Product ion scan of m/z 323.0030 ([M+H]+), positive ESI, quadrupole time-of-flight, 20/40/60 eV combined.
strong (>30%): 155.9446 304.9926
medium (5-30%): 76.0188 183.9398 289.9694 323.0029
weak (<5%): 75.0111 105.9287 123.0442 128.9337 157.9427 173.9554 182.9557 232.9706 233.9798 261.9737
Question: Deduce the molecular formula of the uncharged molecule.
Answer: C13H11BrN2O3
Question: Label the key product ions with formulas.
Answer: 304.9926 C13H10BrN2O2+; 289.9694 C12H7BrN2O2+; 183.9398 C6H3BrNO+; 155.9446 C5H3BrN+; 76.0188 C5H2N+
Question: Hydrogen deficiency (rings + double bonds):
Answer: 9
Question: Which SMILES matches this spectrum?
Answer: COc1ccc(O)c(NC(=O)c2ncccc2Br)c1
